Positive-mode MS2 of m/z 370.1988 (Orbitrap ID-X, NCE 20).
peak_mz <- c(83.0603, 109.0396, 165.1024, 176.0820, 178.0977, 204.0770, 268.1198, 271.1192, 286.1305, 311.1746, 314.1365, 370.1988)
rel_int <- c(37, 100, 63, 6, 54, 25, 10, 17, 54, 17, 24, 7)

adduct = [M+H]+
formula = C18H23N7O2
precursor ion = C18H24N7O2+
fragments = 314.1365 C14H16N7O2+; 178.0977 C9H12N3O+; 165.1024 C9H13N2O+; 109.0396 C5H5N2O+; 83.0603 C4H7N2+
groups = amide; methoxy; benzene ring; pyrazole
smiles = Cc1c(C(=O)Nc2ccc(OC)c(-n3nnnc3C)c2)cnn1C(C)(C)C
